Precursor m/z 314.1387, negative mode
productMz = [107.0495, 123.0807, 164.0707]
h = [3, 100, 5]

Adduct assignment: [M-H]-. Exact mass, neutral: 315.1471. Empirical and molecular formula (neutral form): C18H21NO4. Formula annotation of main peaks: 164.0707 C9H10NO2-, 123.0807 C8H11O-. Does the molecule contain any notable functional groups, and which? ester, amide, benzene ring, furan. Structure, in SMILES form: CCOC(=O)c1ccc(NC(=O)CCc2ccc(CC)o2)cc1. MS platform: Orbitrap ID-X. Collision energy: 45% (normalized).
